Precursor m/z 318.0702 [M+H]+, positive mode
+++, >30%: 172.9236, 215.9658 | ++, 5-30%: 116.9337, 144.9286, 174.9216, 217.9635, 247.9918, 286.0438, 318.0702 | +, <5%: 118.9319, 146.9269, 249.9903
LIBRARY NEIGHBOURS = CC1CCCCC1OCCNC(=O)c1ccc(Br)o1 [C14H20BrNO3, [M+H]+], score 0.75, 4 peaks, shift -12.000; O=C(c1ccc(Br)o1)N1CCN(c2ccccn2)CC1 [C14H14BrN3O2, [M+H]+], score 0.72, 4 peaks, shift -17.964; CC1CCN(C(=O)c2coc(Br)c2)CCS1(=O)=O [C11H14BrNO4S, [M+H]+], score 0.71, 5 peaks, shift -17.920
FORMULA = C13H20BrNO3
FRAGMENTS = 286.0438 C12H17BrNO2+, 247.9918 C8H11BrNO3+, 215.9658 C7H7BrNO2+, 172.9236 C5H2BrO2+, 144.9286 C4H2BrO+, 116.9337 C3H2Br+
RDBE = 4
GROUPS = amide; methoxy; furan; aryl bromide
SMILES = CCC(CC)N(CCOC)C(=O)c1coc(Br)c1
NAME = 5-bromo-N-(2-methoxyethyl)-N-(pentan-3-yl)furan-3-carboxamide
INSTRUMENT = Bruker timsTOF Pro 2
COLLISION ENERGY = stepped 20/40/60 eV
CCS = 162.5
